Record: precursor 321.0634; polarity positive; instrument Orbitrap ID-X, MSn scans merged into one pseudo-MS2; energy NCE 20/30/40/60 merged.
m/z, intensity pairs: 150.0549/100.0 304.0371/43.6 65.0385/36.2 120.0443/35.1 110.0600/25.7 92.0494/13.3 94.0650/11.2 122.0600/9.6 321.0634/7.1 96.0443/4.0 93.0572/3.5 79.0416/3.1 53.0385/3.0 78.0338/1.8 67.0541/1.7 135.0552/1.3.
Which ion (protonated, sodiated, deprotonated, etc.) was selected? [M+H]+
Elemental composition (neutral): C15H13ClN2O4
Structure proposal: COC(=O)c1cccnc1COc1ccc(Cl)cc1C(N)=O
